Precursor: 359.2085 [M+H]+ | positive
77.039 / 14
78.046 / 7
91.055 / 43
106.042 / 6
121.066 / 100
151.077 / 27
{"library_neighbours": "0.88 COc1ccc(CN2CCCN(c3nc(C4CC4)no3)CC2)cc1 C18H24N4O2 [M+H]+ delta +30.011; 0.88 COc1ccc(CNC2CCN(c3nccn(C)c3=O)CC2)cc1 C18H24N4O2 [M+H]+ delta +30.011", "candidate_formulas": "C16H27FN4O4 (-1.1 ppm), C19H26N4O3 (+2.0 ppm), C12H31FN6OS2 (+7.7 ppm); 44 CHNOPSFCl formulas within 10 ppm", "formula": "C19H26N4O3", "groups": "lactam; methoxy; secondary amine; benzene ring; imidazole", "smiles": "COc1ccc(CNCC2CC(=O)N(C)C2c2nccn2C)c(OC)c1", "name": "(4S,5R)-4-({[(2,4-dimethoxyphenyl)methyl]amino}methyl)-1-methyl-5-(1-methyl-1H-imidazol-2-yl)pyrrolidin-2-one", "instrument": "Bruker timsTOF Pro 2", "collision_energy": "60 eV", "ccs": "188.9"}
